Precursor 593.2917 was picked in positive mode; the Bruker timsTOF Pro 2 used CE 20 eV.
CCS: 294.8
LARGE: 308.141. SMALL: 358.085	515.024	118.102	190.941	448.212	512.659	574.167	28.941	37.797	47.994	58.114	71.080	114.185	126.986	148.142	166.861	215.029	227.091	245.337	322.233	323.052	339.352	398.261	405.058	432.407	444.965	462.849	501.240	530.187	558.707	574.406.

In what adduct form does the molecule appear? [2M+Na]+
MolecularFormula: C13H23N3O2S
RDBE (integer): 4
Molecule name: 2-methyl-1-{[1-(propan-2-yl)-1H-pyrazol-4-yl]sulfonyl}azepane
What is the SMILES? CC1CCCCCN1S(=O)(=O)c1cnn(C(C)C)c1
